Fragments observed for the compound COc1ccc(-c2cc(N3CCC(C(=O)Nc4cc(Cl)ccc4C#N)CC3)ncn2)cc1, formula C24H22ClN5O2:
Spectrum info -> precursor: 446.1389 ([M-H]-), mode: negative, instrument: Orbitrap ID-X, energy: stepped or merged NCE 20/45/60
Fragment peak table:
115.029 (7, C7H3N2-), 151.006 (100, C7H4ClN2-), 185.058 (6, C10H7N3O-), 197.070 (2), 198.066 (4, C11H8N3O-), 200.081 (5, C11H10N3O-), 205.016 (3), 210.066 (17, C12H8N3O-), 212.081 (5, C12H10N3O-), 224.081 (3, C13H10N3O-), 238.097 (5, C14H12N3O-), 446.137 (42, C24H21ClN5O2-)
